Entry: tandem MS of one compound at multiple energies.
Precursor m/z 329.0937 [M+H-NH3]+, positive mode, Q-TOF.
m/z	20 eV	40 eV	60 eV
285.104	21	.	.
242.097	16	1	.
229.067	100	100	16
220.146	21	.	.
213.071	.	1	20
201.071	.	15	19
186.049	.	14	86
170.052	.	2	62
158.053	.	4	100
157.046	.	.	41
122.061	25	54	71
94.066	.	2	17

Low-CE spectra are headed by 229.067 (C14H10FO2+); high-CE spectra are headed by 158.053 (C11H7F+).
{"fragments": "285.104 C16H14FN2O2+, 242.097 C15H13FNO+, 229.067 C14H10FO2+, 213.071 C14H10FO+, 201.071 C13H10FO+, 186.049 C12H7FO+, 170.052 C12H7F+, 158.053 C11H7F+", "formula": "C17H16FN3O4", "smiles": "COc1ccc(-c2ccc(C(=O)NC(C(N)=O)C(N)=O)c(F)c2)cc1"}
